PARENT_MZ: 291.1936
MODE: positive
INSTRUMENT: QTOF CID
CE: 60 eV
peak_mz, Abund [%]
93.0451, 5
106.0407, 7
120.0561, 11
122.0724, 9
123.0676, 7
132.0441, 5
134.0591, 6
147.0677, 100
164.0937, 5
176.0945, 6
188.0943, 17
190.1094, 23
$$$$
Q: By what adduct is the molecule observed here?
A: [M+H]+
Q: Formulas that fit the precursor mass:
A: C11H23FN6O2 (-1.1 ppm), C14H22N6O (+2.8 ppm), C14H30N2S2 (+4.4 ppm), C19H24F2 (+5.9 ppm); 13 CHNOPSFCl formulas within 10 ppm
Q: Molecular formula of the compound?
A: C14H22N6O
Q: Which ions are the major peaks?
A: 190.1094 C9H12N5+, 188.0943 C9H10N5+, 176.0945 C8H10N5+, 164.0937 C7H10N5+, 147.0677 C7H7N4+
Q: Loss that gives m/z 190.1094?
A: C5H11NO
Q: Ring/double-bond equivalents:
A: 7
Q: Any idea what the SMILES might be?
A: C1NCCN(c2nc(C)nc3c2cnn3C)C1CCOC
